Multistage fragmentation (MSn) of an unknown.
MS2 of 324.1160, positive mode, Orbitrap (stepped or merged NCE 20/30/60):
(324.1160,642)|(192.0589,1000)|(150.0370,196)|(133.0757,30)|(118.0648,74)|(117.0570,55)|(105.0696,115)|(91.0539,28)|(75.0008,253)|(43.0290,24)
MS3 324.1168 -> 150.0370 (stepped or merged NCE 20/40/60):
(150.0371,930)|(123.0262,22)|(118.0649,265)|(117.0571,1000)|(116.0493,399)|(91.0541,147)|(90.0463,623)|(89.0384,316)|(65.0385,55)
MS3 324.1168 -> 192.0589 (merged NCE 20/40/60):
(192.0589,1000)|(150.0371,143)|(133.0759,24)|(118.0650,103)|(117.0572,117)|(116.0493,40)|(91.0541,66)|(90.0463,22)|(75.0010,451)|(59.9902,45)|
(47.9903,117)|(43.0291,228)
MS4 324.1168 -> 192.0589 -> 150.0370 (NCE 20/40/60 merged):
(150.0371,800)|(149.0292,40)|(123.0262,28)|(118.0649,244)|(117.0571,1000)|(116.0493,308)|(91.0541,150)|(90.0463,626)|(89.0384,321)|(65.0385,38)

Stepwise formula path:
C18H18N3OS+ -(C9H8O)-> C9H10N3S+ -(CH2N2)-> C8H8NS+
Adduct	[M+H]+
Formula	C18H17N3OS
Smiles	Cc1ccccc1-c1nnc(NC(=O)CCc2ccccc2)s1
